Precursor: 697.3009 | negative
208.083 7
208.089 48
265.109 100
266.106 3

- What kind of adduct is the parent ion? [2M-H]-
- From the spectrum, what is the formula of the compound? C19H19N5O2
- SMILES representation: c12ccccc1nc(-c1cccc(NC(=O)CNC(=O)NC3CC3)c1)[nH]2
- Library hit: N-[3-(1H-1,3-benzodiazol-2-yl)phenyl]-2-[(cyclopropylcarbamoyl)amino]acetamide
- Which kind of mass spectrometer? Bruker timsTOF Pro 2
- Energy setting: 60 eV
- CCS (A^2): 258.6
